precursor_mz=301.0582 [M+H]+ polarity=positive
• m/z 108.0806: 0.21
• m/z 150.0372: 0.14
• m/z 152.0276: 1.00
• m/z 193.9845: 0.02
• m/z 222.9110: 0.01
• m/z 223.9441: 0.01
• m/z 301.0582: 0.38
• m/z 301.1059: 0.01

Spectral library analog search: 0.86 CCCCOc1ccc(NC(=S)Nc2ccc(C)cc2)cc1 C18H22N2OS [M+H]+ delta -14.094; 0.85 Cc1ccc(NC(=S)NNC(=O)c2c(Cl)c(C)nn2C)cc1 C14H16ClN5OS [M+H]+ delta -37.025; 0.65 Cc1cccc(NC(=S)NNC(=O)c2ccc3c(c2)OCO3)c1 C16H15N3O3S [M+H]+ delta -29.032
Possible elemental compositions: C14H12N4S2 (+2.0 ppm), C10H17FO5S2 (+2.6 ppm), C13H14ClFN2OS (+3.3 ppm), C8H14FN2O7P (-4.5 ppm), C13H8N4O5 (+4.8 ppm); 29 CHNOPSFCl formulas within 5 ppm
Composition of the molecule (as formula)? C14H12N4S2
What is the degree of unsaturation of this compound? 11
Structural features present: aniline nitrogen; benzene ring
Structural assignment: Cc1ccc(NC(=S)Nc2ccc3nsnc3c2)cc1
Instrument: Orbitrap ID-X
Which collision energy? 20% (normalized)
